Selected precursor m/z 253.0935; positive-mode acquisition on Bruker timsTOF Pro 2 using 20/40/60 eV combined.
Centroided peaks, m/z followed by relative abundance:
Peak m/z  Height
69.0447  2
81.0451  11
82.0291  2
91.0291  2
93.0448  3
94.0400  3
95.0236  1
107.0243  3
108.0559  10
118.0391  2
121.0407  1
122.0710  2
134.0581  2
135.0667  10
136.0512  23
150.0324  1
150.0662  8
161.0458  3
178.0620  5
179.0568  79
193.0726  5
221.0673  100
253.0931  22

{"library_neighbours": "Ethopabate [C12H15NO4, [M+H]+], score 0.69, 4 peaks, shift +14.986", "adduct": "[M+H]+", "formula": "C10H12N4O4", "fragments": "221.0673 C9H9N4O3+; 193.0726 C8H9N4O2+; 179.0568 C7H7N4O2+; 178.0620 C8H8N3O2+; 135.0667 C6H7N4+", "rdbe": "7", "groups": "ester; methoxy; imidazole; pyrimidine", "smiles": "COC(=O)CCc1nc2c([nH]1)c(=O)[nH]c(=O)n2C"}
